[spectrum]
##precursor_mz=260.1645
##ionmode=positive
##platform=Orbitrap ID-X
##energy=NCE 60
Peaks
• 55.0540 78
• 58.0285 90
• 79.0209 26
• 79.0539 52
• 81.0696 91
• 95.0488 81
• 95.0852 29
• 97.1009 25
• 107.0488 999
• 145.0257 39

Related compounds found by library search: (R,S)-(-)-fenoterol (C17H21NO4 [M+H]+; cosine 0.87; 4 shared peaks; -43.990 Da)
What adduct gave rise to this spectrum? [M+H-H2O]+
Possible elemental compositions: C16H23NO3 (0.0 ppm), C14H25F2NS (+0.8 ppm), C11H24ClN5O (+3.1 ppm); 6 CHNOPSFCl formulas within 5 ppm
State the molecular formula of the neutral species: C16H23NO3
Parent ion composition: C16H22NO2+
Deduced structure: CN(Cc1ccc(O)cc1)C(=O)CC1(O)CCCCC1
